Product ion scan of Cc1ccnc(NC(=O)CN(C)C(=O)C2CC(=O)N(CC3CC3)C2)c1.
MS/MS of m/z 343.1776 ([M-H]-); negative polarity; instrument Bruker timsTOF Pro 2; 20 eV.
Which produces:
m/z 343.178 / 69 [C18H23N4O3-]; 235.109 / 100 [C12H15N2O3-]; 220.084 / 11 [C11H12N2O3-]; 209.130 / 8 [C11H17N2O2-]; 178.098 / 50 [C9H12N3O-]; 107.061 / 16 [C6H7N2-]
